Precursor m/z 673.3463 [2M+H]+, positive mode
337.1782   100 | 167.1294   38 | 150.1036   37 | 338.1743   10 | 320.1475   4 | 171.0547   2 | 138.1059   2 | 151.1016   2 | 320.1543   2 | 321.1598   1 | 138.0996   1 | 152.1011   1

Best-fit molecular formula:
C18H20N6O
Top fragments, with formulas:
337.1782 C18H21N6O+; 320.1475 C18H18N5O+; 167.1294 C8H15N4+; 150.1036 C8H12N3+
Which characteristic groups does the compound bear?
amide, benzene ring, pyrazole
Resolved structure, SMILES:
O=C(NCc1nnc2n1CCCCC2)c1cc(-c2ccccc2)[nH]n1
MS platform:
Bruker timsTOF Pro 2
Which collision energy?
60 eV
CCS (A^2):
267.9
